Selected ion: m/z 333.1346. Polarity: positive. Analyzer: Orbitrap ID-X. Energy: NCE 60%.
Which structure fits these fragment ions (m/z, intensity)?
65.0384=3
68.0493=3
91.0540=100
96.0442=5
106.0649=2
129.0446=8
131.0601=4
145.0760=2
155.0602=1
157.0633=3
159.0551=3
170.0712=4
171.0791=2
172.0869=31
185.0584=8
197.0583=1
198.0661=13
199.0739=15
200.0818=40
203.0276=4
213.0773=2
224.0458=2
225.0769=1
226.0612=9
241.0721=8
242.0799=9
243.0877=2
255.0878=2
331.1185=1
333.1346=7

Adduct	[M+H]+
Formula	C19H16N4O2
Smiles	n1c2c(cc(C(=O)NCc3ccccc3)n2C)c(=O)n2ccccc12
